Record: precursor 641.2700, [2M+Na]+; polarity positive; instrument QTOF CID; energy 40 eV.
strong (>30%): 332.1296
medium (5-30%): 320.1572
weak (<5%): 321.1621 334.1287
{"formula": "C16H23NO3S", "fragments": "332.1296 C16H23NNaO3S+"}
